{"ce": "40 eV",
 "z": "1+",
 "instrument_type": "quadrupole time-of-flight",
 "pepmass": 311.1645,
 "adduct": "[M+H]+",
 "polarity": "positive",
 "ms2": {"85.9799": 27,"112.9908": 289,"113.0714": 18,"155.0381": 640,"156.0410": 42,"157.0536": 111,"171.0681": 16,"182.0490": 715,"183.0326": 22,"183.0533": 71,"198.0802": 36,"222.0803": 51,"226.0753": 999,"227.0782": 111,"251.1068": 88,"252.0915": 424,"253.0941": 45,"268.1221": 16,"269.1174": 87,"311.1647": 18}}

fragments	252.0915 C12H15ClN3O+; 226.0753 C10H13ClN3O+; 182.0490 C8H9ClN3+; 155.0381 C7H8ClN2+; 112.9908 C4H2ClN2+
formula	C15H23ClN4O
groups	amide, tertiary amine, piperazine, pyrimidine, aryl chloride
smiles	C1CN(C(C)C)CCN1C(=O)c1nc(C(C)C)ncc1Cl
name	5-chloro-2-(propan-2-yl)-4-[4-(propan-2-yl)piperazine-1-carbonyl]pyrimidine
